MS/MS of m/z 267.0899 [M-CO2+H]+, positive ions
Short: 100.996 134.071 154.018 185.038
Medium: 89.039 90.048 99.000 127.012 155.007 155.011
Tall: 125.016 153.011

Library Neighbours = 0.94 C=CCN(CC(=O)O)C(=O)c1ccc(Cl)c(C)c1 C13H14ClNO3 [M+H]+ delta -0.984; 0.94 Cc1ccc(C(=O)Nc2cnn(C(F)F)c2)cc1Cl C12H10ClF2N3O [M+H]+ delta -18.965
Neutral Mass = 310.0720
Candidate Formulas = C14H15ClN2O4 (+1.3 ppm), C11H17F2N2O2PS (+2.6 ppm), C12H20ClFN2S2 (-5.1 ppm), C9H17F3O6S (+8.6 ppm), C10H19N2O5PS (-9.0 ppm); 66 CHNOPSFCl formulas within 10 ppm
Formula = C14H15ClN2O4
Precursor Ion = C13H16ClN2O2+
Fragments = 154.018 C8H7ClO+; 153.011 C8H6ClO+; 125.016 C7H6Cl+; 90.048 C7H6+; 89.039 C7H5+
Smiles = Cc1cccc(C(=O)N2CCN(C(=O)C(=O)O)CC2)c1Cl
Instrument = Bruker timsTOF Pro 2
Collision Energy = 20/40/60 eV combined
Ccs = 158.0
